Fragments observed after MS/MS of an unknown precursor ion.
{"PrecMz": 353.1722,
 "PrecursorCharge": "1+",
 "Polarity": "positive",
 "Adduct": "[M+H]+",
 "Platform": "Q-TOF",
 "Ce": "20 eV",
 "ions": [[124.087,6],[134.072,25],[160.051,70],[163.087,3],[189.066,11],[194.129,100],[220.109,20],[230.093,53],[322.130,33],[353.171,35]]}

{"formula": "C18H20N6O2", "smiles": "CN1C(=O)CCC(C(=O)Nc2nc3ccccc3[nH]2)C1c1ccnn1C", "name": "(2S,3S)-N-(1H-1,3-benzodiazol-2-yl)-1-methyl-2-(1-methyl-1H-pyrazol-5-yl)-6-oxopiperidine-3-carboxamide"}
